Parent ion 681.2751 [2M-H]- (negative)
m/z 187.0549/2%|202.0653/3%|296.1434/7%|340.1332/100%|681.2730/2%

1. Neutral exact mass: 341.1409
2. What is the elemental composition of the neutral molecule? C15H23N3O4S
3. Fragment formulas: 340.1332 C15H22N3O4S-, 296.1434 C14H22N3O2S-
4. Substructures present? carboxylic acid; sulfonamide; piperidine; imidazole
5. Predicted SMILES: CC(C)c1nc(S(=O)(=O)N2CCC3(CC2)CC3C(=O)O)cn1C
6. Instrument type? Bruker timsTOF Pro 2
7. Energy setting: 20/40/60 eV combined
8. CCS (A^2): 247.6
